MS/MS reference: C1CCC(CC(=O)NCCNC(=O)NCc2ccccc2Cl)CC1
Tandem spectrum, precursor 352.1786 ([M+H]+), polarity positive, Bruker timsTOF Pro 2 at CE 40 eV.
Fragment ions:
INTENSE (30-100%): 87.055, 97.101, 125.016, 168.139. MODERATE (5-30%): 125.097, 142.042, 211.063.
Ion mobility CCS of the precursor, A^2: 191.9
